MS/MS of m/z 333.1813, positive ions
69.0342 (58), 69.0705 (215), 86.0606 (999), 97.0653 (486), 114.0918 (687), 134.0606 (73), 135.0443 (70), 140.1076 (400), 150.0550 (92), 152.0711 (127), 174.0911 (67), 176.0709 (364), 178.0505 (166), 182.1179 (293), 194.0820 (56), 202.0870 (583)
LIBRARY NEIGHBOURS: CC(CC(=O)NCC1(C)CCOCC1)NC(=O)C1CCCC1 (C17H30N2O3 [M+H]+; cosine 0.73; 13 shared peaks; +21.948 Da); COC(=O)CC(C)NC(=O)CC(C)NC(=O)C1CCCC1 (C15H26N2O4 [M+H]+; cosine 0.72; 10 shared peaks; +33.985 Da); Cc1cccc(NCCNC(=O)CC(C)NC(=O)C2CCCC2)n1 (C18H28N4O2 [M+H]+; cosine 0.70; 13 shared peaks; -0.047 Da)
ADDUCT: [M+H]+
NEUTRAL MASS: 332.1736
FORMULA: C18H24N2O4
GROUPS: carboxylic acid; amide; benzene ring
SMILES: Cc1ccc(C(=O)O)cc1NC(=O)CC(C)NC(=O)C1CCCC1
INSTRUMENT: Bruker timsTOF Pro 2
COLLISION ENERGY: 40 eV
CCS: 186.2
